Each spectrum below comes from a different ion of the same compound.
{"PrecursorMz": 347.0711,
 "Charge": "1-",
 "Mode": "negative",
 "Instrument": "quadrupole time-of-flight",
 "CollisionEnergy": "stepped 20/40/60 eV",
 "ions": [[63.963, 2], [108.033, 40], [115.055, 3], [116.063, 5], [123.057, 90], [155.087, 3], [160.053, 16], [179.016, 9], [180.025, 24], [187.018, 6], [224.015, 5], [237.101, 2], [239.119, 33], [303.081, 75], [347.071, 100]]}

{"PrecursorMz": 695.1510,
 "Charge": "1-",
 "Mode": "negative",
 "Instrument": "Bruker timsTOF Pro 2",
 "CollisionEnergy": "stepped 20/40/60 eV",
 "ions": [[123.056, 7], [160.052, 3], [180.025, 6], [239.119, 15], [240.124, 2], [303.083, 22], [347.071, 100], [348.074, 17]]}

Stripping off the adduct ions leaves 348.0784 from 347.0711 as [M-H]-; 348.0791 from 695.1510 as [2M-H]-.
formula: C16H16N2O5S
fragments: from the [2M-H]- precursor, 347.071 C16H15N2O5S-, 123.056 C6H7N2O-
smiles: Cn1cccc(NS(=O)(=O)c2cc(C(=O)O)cc3c2CCC3)c1=O
name: 7-[(1-methyl-2-oxo-1,2-dihydropyridin-3-yl)sulfamoyl]-2,3-dihydro-1H-indene-5-carboxylic acid
